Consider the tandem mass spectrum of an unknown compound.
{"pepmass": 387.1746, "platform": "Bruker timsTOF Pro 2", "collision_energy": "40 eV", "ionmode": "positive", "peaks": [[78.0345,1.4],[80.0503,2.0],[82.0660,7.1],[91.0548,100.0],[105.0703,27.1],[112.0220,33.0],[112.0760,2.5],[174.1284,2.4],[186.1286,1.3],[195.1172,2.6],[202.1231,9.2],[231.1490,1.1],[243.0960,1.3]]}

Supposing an [M+H]+ ion, M works out to 387.1746 - 1.0073 = 386.1673 Da.
formula_candidates=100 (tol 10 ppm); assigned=C21H26N2O3S; error=+2.4 ppm; rdbe=10
Fragments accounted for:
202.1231 C13H16NO+, loss of C8H11NO2S
112.0220 C5H6NS+, loss of C16H21NO3
105.0703 C8H9+, loss of C13H18N2O3S
91.0548 C7H7+, loss of C14H20N2O3S; benzyl/tropylium
82.0660 C5H8N+, loss of C16H19NO3S
Candidate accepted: Cc1ccc(CNC(=O)C2CCN(S(=O)(=O)Cc3ccccc3)CC2)cc1, C21H26N2O3S.
